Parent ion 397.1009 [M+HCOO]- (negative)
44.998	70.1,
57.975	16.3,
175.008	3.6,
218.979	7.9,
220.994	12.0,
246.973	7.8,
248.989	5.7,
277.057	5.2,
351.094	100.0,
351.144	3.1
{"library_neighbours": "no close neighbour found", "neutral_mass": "352.1028", "formula": "C15H20N4O2S2", "fragments": "351.094 C15H19N4O2S2-; 44.998 CHO2-", "groups": "ester, thioether, thiophene, pyrimidine", "smiles": "c12c3nc(SC)nc1sc(C(=O)OCC)c2NCN3CCCC", "name": "ethyl 5-butyl-7-(methylsulfanyl)-4,5-dihydro-3H-1-thia-3,5,6,8-tetraazaacenaphthylene-2-carboxylate", "instrument": "Orbitrap ID-X", "collision_energy": "stepped or merged NCE 15/20/60"}
